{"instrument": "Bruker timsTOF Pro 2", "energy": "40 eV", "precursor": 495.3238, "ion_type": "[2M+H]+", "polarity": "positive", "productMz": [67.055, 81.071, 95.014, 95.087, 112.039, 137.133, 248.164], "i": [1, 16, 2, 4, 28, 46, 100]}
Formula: C15H21NO2
Smiles: CC1(C)C2CCC1(C)C(NC(=O)c1ccoc1)C2
